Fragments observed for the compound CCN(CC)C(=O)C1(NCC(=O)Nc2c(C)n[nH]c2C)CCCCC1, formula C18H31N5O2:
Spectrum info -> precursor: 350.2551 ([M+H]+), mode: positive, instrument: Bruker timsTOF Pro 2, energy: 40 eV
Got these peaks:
249.172	100	C13H21N4O+
110.097	72	C7H12N+
112.087	25	C5H10N3+
138.092	6	C8H12NO+
81.070	4	C6H9+
95.061	2	C5H7N2+
CCS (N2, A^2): 186.8
